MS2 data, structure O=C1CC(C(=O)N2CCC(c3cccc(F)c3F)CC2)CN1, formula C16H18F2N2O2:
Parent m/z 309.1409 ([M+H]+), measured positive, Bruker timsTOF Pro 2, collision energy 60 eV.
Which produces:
strong (>30%): 84.0447 [C4H6NO+] 127.0359 [C7H5F2+] 133.0459 153.0517 [C9H7F2+] 198.1104 [C11H14F2N+]
medium (5-30%): 139.0376 [C8H5F2+] 141.0515 [C8H7F2+] 146.0523 [C10H7F+]
CCS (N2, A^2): 173.7
